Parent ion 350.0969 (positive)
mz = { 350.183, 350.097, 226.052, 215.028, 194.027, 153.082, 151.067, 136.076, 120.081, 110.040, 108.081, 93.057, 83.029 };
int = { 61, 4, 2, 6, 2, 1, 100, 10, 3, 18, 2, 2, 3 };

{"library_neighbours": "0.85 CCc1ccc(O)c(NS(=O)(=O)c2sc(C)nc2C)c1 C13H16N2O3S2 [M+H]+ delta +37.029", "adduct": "[M+H]+", "candidate_formulas": "C16H16FN3O3S (0.0 ppm), C8H18ClF2N7O2S (-0.9 ppm), C16H14ClF2N5 (-2.7 ppm), C15H15N3O7 (-3.9 ppm); 50 CHNOPSFCl formulas within 5 ppm", "formula": "C16H16FN3O3S", "smiles": "Cc1ccccc1NC(=O)CN1c2cc(F)ccc2N(C)S1(=O)=O", "instrument": "Orbitrap ID-X", "collision_energy": "stepped or merged NCE 20/30/60"}
